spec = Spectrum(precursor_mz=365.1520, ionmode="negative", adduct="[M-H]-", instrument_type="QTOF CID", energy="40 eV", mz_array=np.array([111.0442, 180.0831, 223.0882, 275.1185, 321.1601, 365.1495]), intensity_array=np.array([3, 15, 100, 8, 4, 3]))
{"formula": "C18H23FN2O5", "smiles": "C1CN(c2ccc(C(=O)NC3(CC(=O)O)CCOCC3)cc2F)CCO1"}
